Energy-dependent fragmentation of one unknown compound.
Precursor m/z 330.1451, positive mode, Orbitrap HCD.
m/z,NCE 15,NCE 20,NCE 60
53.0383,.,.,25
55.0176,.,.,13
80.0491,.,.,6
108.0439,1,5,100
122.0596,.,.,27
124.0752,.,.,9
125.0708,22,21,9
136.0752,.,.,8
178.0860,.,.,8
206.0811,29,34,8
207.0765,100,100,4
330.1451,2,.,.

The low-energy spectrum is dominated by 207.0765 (C10H11N2O3+), the high-energy spectrum by 108.0439 (C6H6NO+).
Q: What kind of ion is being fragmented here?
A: [M+H]+
Q: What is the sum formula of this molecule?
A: C17H19N3O4
Q: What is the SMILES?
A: COc1ccc(NC(=O)CCC(=O)NN=Cc2ccc(C)o2)cc1
